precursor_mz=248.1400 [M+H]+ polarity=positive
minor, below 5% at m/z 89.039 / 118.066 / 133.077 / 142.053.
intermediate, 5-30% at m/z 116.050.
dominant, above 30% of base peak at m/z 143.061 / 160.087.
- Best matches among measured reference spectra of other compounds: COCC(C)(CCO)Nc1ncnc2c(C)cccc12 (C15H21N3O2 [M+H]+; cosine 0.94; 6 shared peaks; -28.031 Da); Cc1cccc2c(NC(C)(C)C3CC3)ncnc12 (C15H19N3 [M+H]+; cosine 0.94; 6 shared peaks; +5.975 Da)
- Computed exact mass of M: 247.1321
- Assigned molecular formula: C13H17N3O2
- Name: 2-methyl-2-[(8-methylquinazolin-4-yl)amino]propane-1,3-diol
- Deduced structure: Cc1cccc2c(NC(C)(CO)CO)ncnc12
- Instrument: Bruker timsTOF Pro 2
- Collision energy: 40 eV
- Collision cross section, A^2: 157.1
